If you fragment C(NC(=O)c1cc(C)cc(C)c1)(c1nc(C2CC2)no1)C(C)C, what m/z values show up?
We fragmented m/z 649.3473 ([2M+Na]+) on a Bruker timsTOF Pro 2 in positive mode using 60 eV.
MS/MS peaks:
<154.0630, 8>
<172.1102, 4>
<254.1175, 3>
<336.1680, 100>
